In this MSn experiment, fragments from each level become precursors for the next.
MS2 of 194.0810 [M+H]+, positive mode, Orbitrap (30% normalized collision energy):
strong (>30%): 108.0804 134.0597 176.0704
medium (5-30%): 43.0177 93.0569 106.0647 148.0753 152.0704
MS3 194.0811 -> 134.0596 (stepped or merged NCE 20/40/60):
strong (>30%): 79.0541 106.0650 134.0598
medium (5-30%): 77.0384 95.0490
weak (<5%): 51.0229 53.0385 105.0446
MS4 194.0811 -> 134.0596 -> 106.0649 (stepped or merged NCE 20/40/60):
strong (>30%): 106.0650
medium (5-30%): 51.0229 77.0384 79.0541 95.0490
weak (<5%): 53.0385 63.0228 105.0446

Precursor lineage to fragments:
C10H12NO3+ -(C2H4O2)-> C8H8NO+ -(CO)-> C7H8N+
Neutral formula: C10H11NO3. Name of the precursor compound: 3-ACETAMIDO-2-METHYLBENZOIC ACID. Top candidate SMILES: CC(=O)Nc1cccc(C(=O)O)c1C.
